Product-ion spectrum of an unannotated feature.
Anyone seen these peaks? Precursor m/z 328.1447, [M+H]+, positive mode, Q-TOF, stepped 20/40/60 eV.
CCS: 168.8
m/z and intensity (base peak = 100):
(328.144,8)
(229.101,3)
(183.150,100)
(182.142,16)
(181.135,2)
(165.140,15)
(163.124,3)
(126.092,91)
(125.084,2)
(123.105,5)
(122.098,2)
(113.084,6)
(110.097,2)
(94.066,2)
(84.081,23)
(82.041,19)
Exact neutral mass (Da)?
327.1365
The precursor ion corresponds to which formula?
C13H22N5O3S+
Which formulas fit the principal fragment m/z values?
229.101 C10H17N2O2S+, 183.150 C10H19N2O+, 165.140 C10H17N2+, 163.124 C10H15N2+, 126.092 C7H12NO+, 123.105 C8H13N+, 84.081 C5H10N+, 82.041 C3H4N3+
Fragment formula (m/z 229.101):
C10H17N2O2S+
The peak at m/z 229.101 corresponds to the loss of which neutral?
C3H5N3O
Which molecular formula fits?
C13H21N5O3S
Determine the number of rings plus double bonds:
6
Detected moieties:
amide; sulfonamide; pyrrolidine
Report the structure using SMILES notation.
CC(=O)N(CC1CCCN1S(=O)(=O)c1cnnn1C)C1CC1
